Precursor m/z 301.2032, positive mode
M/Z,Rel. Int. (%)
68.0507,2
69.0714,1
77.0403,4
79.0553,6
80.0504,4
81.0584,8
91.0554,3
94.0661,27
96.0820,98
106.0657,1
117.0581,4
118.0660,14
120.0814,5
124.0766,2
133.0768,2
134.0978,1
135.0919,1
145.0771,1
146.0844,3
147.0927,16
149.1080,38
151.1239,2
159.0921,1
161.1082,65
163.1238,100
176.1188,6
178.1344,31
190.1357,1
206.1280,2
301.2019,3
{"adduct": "[M+H]+", "formula": "C17H24N4O", "fragments": "163.1238 C10H15N2+, 161.1082 C10H13N2+, 96.0820 C6H10N+", "groups": "amide; secondary amine; pyridine; pyrrolidine", "smiles": "CN(C)c1nccc2c1CN(C(=O)C13CCC1CNC3)CC2", "name": "rac-7-[(1R,5R)-3-azabicyclo[3.2.0]heptane-1-carbonyl]-N,N-dimethyl-5,6,7,8-tetrahydro-2,7-naphthyridin-1-amine", "instrument": "Bruker timsTOF Pro 2", "collision_energy": "40 eV", "ccs": "174.3"}
